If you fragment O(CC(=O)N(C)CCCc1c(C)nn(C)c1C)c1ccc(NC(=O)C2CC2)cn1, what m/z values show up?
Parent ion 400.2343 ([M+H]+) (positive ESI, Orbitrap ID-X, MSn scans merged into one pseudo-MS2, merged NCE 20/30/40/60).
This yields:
68.0494 / 75 C4H6N+, 69.0334 / 967 C4H5O+, 96.0443 / 224 C5H6NO+, 106.0651 / 112 C7H8N+, 123.0552 / 270 C6H7N2O+,
161.0709 / 482 C9H9N2O+, 191.0815 / 516 C10H11N2O2+, 219.0765 / 999 C11H11N2O3+
